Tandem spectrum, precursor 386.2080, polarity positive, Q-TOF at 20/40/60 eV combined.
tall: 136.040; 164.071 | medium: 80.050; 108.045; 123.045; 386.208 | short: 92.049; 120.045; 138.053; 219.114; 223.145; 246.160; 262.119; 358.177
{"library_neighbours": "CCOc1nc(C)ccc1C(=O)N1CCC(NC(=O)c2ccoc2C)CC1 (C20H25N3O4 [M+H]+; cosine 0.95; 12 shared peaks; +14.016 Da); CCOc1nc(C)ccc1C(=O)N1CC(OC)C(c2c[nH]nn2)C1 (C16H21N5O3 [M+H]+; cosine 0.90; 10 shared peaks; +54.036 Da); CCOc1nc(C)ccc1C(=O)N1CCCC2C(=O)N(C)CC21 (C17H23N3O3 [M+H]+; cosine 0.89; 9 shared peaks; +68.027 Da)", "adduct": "[M+H]+", "formula": "C21H27N3O4", "smiles": "CCOc1nc(C)ccc1C(=O)N1CCC(NC(=O)c2cc(C)oc2C)CC1"}
